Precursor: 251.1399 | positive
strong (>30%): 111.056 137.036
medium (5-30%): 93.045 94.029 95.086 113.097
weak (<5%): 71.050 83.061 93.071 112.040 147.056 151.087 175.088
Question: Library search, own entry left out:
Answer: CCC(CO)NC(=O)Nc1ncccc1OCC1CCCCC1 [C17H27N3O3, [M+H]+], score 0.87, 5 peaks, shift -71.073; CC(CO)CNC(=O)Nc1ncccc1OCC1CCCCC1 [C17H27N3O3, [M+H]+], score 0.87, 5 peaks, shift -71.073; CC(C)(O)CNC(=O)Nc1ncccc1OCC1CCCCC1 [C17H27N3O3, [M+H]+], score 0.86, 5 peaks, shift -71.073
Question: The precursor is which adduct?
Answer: [M+H]+
Question: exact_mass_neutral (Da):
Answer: 250.1317
Question: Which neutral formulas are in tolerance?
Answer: C10H19FN2O4 (-1.0 ppm), C13H18N2O3 (+3.5 ppm), C12H23ClO3 (-3.8 ppm), C13H18F4 (-7.4 ppm); 10 CHNOPSFCl formulas within 10 ppm
Question: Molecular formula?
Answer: C13H18N2O3
Question: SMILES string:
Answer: CCC1OCCCC1C(=O)Nc1ncccc1O
Question: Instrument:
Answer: Bruker timsTOF Pro 2
Question: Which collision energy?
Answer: 40 eV
